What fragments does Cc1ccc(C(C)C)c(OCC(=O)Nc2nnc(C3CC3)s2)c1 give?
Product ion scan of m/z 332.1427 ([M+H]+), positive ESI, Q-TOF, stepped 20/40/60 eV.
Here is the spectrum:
99.0140 8
105.0703 12 = C8H9+
125.0174 13 = C5H5N2S+
141.0361 51
142.0434 28 = C5H8N3S+
154.0442 33 = C6H8N3S+
183.0466 13
332.1434 100 = C17H22N3O2S+
Collision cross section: 190.9
